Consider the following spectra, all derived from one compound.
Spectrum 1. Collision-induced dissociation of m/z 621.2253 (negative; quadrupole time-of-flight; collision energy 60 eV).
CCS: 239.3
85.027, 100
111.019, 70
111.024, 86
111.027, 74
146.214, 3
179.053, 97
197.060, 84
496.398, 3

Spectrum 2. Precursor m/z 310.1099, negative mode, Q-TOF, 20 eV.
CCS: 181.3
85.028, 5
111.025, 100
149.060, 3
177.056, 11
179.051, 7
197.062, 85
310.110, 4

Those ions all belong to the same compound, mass 311.1163 from 621.2253 as [2M-H]-, 311.1172 from 310.1099 as [M-H]-.
{"formula": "C15H18FNO5", "fragments": "from the [M-H]- precursor, 179.051 C10H8FO2-; 149.060 C9H9O2-; 111.025 C6H4FO-; 85.028 C4H5O2-", "smiles": "CCC(Oc1ccccc1F)C(=O)N1CCOCC1C(=O)O"}
